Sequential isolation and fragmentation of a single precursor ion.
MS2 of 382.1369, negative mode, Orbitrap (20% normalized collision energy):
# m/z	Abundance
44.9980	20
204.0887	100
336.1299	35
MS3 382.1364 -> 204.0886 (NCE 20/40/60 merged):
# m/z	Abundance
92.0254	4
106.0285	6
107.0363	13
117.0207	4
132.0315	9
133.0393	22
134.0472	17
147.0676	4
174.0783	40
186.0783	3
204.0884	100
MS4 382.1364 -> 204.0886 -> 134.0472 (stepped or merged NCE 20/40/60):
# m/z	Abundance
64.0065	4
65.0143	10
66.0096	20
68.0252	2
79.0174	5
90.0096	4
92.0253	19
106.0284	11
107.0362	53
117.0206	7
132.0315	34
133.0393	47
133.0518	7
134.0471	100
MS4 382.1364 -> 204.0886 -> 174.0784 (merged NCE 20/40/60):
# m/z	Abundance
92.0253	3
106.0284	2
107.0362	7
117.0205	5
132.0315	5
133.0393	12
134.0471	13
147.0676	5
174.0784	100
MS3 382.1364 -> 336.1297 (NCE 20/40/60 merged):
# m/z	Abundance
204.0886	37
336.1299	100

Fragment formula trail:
C15H20N5O7- -(C6H10O6)-> C9H10N5O- -(C4H6O)-> C5H4N5-
C15H20N5O7- -(C6H10O6)-> C9H10N5O- -(CH2O)-> C8H8N5-
C15H20N5O7- -(CH2O2)-> C14H18N5O5-
- which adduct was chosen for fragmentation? [M+HCOO]-
- Deduce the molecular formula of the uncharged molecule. C14H19N5O5
- SMILES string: OCC1OC(n2cnc3c(NC4CCOC4)ncnc32)C(O)C1O
- Exam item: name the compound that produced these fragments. Tecadenoson
